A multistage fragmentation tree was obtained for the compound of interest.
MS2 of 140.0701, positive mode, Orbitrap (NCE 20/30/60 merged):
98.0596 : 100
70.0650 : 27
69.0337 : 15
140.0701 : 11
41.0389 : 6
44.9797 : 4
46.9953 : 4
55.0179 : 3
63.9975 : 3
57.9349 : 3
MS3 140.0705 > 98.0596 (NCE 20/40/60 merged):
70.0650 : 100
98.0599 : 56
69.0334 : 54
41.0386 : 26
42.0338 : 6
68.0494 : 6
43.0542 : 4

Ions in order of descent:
C7H10NO2+ -(C2H2O)-> C5H8NO+
Question: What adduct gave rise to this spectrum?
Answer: [M+H-H2O]+
Question: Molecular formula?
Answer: C7H11NO3
Question: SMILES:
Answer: O=C(O)CCN1CCCC1=O
